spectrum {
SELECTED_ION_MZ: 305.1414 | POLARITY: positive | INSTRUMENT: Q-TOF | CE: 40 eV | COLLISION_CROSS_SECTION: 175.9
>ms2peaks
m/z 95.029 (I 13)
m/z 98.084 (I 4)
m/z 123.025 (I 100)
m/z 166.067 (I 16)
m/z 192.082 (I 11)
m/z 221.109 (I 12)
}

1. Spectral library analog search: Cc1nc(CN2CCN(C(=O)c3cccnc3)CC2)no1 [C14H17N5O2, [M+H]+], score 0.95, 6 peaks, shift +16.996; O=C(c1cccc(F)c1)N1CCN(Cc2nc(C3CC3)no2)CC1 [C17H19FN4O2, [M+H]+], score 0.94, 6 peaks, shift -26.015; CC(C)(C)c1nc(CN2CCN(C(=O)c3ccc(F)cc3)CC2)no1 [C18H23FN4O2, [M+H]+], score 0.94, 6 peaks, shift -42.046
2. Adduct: [M+H]+
3. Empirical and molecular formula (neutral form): C15H17FN4O2
4. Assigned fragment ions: 221.109 C12H14FN2O+; 192.082 C11H11FNO+; 166.067 C9H9FNO+; 123.025 C7H4FO+; 98.084 C5H10N2+; 95.029 C6H4F+
5. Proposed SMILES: C(=O)(c1cccc(F)c1)N1CCN(Cc2nc(C)no2)CC1
